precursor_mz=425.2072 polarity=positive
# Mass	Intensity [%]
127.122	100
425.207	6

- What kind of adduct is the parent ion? [M+H]+
- Neutral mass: 424.1998
- Which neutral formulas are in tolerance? C24H28N2O5 (+0.2 ppm), C17H30F6N2OS (+3.8 ppm), C19H29ClF4N4 (-4.2 ppm); 64 CHNOPSFCl formulas within 5 ppm
- Suggest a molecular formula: C24H28N2O5
- Write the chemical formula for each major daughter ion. 127.122 C7H15N2+
- Is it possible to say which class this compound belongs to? Phenylpropanoids and polyketides / Isoflavonoids
- Connectivity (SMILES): COc1ccc(-c2coc3cc(OCCN4CCN(C)CC4)ccc3c2=O)cc1OC
- Instrument: Orbitrap ID-X
- Energy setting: 20% (normalized)
